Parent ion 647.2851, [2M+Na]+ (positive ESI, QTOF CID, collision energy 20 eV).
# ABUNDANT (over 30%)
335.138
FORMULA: C18H20N2O3
